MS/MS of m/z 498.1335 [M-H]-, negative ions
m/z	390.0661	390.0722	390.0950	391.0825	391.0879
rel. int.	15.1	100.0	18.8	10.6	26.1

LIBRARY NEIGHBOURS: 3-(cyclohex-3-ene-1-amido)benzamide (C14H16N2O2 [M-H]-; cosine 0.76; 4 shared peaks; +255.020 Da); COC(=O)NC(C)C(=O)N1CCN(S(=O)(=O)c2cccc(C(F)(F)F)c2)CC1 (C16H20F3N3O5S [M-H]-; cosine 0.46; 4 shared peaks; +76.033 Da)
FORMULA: C22H24F3N3O5S
SMILES: CC(NC(=O)OCc1ccccc1)C(=O)N1CCN(S(=O)(=O)c2cccc(C(F)(F)F)c2)CC1
INSTRUMENT: Bruker timsTOF Pro 2
COLLISION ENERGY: 20 eV
CCS: 204.3
